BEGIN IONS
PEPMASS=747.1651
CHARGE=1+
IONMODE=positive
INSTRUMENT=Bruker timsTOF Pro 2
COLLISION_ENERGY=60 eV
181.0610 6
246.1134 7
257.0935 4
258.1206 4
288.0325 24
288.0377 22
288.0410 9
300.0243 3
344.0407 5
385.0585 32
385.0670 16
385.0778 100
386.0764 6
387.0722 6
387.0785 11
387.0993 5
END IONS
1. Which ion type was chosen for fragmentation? [2M+Na]+
2. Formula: C16H18N4O2S2
3. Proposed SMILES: CCCn1c(SCc2nnc(C)o2)nc2sc3c(c2c1=O)CCC3
